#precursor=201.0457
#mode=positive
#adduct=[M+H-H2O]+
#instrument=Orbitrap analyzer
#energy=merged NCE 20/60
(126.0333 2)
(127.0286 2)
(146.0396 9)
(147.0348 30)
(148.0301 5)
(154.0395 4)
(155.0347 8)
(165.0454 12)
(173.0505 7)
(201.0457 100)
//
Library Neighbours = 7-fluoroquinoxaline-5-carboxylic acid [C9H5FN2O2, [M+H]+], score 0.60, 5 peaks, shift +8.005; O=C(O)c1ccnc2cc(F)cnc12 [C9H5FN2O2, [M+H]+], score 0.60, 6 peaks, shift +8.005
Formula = C11H7FN2O2
Precursor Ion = C11H6FN2O+
Name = 2-fluoro-6-(pyrimidin-2-yl)benzoic acid
Smiles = c1(-c2cccc(F)c2C(=O)O)ncccn1
